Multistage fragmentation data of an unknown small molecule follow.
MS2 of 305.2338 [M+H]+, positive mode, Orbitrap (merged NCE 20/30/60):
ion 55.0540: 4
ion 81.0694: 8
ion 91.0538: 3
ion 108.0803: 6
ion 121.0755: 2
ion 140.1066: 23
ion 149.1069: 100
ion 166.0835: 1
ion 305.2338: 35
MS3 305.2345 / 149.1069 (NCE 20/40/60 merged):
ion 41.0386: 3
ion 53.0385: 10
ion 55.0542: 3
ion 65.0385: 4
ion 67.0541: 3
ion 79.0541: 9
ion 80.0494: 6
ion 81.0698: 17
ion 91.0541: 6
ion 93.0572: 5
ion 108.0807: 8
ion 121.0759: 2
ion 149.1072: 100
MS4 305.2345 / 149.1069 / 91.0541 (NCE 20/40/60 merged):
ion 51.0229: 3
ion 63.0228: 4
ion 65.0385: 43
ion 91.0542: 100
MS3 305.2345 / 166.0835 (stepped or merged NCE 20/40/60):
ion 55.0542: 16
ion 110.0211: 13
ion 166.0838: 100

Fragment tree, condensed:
C17H29N4O+, minus C8H16N2O gives C9H13N2+, minus C2H6N2 gives C7H7+
Formula: C17H28N4O
Smiles: Cc1nc(CNC(=O)C2CCN(C)C(C)C2)c2n1CCCC2
